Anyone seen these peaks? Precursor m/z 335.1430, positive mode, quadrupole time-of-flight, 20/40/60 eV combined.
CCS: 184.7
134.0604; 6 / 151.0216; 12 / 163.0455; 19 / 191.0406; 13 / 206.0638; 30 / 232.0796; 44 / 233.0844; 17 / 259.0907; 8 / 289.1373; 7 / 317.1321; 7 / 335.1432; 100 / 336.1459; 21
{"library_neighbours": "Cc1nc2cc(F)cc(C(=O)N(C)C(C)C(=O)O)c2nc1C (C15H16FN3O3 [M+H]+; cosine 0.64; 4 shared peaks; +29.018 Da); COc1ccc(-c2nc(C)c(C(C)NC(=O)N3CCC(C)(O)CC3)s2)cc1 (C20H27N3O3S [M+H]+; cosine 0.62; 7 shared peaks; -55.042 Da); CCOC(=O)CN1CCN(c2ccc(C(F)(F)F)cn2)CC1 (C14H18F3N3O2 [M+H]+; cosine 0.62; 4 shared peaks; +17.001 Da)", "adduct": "[M+H]+", "formula": "C17H22N2O3S", "fragments": "232.0796 C13H14NOS+, 206.0638 C11H12NOS+, 163.0455 C9H9NS+", "smiles": "COc1ccc(-c2nc(C)c(C(C)NC(=O)C(C)(C)O)s2)cc1"}
